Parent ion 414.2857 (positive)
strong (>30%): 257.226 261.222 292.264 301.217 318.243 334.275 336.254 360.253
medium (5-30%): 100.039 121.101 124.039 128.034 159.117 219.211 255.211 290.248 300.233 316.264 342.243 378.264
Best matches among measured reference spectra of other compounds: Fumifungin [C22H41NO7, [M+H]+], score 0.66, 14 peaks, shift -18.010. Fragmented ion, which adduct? [M+H-H2O]+. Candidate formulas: C18H37F4N5O2 (+1.5 ppm), C22H41NO7 (+1.6 ppm), C15H39ClFN9O2 (-2.2 ppm), C23H42FNO3S (+4.7 ppm); 16 CHNOPSFCl formulas within 5 ppm. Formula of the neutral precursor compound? C22H41NO7. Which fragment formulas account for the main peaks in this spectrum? 360.253 C22H34NO3+; 336.254 C20H34NO3+; 334.275 C21H36NO2+; 261.222 C18H29O+; 124.039 C6H6NO2+. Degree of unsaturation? 3. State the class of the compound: Sphingolipids / Ceramides. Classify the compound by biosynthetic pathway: Fatty acids; Sphingolipids; Sphingoid bases. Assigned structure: CCCCCCC(O)CCCCCCC=CC(O)C(O)C(O)C(NC(C)=O)C(=O)O. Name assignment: Sphingofungin D. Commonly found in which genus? Aspergillus. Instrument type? Orbitrap ID-X. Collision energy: 20% (normalized).
